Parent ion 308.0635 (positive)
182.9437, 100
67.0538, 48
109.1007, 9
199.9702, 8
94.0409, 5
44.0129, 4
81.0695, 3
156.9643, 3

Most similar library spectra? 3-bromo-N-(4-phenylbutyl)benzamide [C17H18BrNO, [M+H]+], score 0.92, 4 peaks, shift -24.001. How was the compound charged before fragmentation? [M+H]+. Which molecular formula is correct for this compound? C15H18BrNO. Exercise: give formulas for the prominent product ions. 199.9702 C7H7BrNO+, 182.9437 C7H4BrO+, 109.1007 C8H13+, 94.0409 C6H6O+, 81.0695 C6H9+, 67.0538 C5H7+, 44.0129 CH2NO+. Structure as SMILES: O=C(NCCC1=CCCCC1)c1ccccc1Br. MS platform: Orbitrap ID-X. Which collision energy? NCE 60%.
